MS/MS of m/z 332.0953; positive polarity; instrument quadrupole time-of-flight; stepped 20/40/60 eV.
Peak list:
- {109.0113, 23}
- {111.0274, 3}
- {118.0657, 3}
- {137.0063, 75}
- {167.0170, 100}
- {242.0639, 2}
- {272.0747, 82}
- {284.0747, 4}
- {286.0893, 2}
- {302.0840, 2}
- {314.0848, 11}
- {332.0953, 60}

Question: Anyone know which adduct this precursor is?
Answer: [M+H]+
Question: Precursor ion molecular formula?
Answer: C17H18NO4S+
Question: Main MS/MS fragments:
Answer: 272.0747 C15H14NO2S+; 167.0170 C8H7O2S+; 137.0063 C7H5OS+
Question: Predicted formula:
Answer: C17H17NO4S
Question: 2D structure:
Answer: O=C(O)CCc1ccc(NC(=O)c2cc3c(s2)CCOC3)cc1
